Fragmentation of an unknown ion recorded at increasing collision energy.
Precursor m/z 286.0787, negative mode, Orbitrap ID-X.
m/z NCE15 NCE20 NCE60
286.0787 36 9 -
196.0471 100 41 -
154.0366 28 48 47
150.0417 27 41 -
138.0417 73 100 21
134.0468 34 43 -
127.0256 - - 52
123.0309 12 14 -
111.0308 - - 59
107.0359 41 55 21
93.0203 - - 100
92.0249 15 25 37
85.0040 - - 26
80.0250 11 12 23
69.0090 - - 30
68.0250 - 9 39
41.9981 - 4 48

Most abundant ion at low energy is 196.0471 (C6H6N5O3-); at high energy it is 93.0203 (C3HN4-).
Which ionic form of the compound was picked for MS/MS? [M-H]-. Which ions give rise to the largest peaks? 196.0471 C6H6N5O3-, 154.0366 C4H4N5O2-, 150.0417 C5H4N5O-, 138.0417 C4H4N5O-, 134.0468 C5H4N5-, 123.0309 C4H3N4O-, 111.0308 C3H3N4O-, 107.0359 C4H3N4-. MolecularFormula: C9H13N5O6. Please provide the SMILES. OC1C(Nc2ncnc(N)c2[N+](=O)[O-])OC(CO)C1O. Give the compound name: Clitocine.
